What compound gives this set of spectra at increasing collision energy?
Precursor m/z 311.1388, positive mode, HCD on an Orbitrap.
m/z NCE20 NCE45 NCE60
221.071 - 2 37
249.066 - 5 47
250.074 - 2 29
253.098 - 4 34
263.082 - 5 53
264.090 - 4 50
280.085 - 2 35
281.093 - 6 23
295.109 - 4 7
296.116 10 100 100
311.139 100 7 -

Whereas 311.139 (C18H19N2O3+) is the most intense fragment under gentle conditions, 296.116 (C17H16N2O3+) prevails under harsh ones.
Adduct: [M+H]+
Fragments: 296.116 C17H16N2O3+; 281.093 C16H13N2O3+; 280.085 C16H12N2O3+; 264.090 C16H12N2O2+; 263.082 C16H11N2O2+; 253.098 C15H13N2O2+; 250.074 C15H10N2O2+; 249.066 C15H9N2O2+
Formula: C18H18N2O3
Smiles: COc1ccc(-c2ccnc3c(OC)ccc(N)c23)cc1OC
